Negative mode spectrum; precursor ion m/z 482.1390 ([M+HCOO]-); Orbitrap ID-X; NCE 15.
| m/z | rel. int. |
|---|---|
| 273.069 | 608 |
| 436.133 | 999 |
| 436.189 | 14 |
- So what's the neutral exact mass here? 437.1409
- Formulas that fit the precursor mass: C23H23N3O4S (-0.3 ppm), C24H16FN7O (+1.7 ppm), C17H34Cl2FNO2S2 (+3.6 ppm); 106 CHNOPSFCl formulas within 5 ppm
- Top-ranked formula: C23H23N3O4S
- Can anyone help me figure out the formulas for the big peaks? 436.133 C23H22N3O4S-, 273.069 C14H13N2O2S-
- Observed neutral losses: CH2O2 (formic acid from the adduct) to 436.133
- What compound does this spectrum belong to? 2-[6-(3,4-DIMETHOXYPHENYL)IMIDAZO[2,1-B][1,3]THIAZOL-3-YL]-N-(2-ETHOXYPHENYL)ACETAMIDE
- Elucidated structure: CCOc1ccccc1NC(=O)Cc1csc2nc(-c3ccc(OC)c(OC)c3)cn12
